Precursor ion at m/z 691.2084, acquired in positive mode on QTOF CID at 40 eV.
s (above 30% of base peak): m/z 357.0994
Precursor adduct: [2M+Na]+
Neutral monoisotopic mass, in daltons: 334.1100
From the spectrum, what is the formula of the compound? C15H18N4O3S
Main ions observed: 357.0994 C15H18N4NaO3S+
